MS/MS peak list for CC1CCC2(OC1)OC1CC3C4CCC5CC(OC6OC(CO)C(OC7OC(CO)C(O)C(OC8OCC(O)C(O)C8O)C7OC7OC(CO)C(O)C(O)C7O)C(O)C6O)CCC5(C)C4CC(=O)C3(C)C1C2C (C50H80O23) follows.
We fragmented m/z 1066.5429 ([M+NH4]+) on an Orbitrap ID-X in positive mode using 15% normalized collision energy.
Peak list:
m_z: [163.060, 295.103, 325.113, 431.315, 593.369]
h: [23, 58, 53, 100, 54]
annotation: ["C6H11O5+", null, "C12H21O10+", "C27H43O4+", "C33H53O9+"]
